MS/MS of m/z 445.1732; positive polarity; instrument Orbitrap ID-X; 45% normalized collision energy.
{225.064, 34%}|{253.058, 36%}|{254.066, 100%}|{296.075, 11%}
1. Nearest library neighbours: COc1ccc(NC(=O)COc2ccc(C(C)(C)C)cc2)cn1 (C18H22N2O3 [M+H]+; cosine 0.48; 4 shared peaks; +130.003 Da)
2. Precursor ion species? [M+Na]+
3. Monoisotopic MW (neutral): 422.1842
4. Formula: C24H26N2O5
5. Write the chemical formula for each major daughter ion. 254.066 C12H11N2NaO3+; 253.058 C12H10N2NaO3+; 225.064 C11H10N2NaO2+
6. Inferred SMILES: c1c(C)ccc(C(C)C)c1OCC(=O)Nc1cc(NC(=O)c2ccco2)ccc1OC
